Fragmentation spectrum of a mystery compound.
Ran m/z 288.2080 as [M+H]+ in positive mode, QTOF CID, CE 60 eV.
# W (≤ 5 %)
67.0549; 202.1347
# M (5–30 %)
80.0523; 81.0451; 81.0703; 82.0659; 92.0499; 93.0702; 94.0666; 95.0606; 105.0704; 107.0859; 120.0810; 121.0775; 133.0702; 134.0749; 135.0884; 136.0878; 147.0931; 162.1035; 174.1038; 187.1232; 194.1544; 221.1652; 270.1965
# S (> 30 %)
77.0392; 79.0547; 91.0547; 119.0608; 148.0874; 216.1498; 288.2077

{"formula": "C17H25N3O", "name": "3-(2-cyclopropylpyrimidin-4-yl)-3-azaspiro[5.5]undecan-9-ol", "smiles": "OC1CCC2(CC1)CCN(c1ccnc(C3CC3)n1)CC2"}
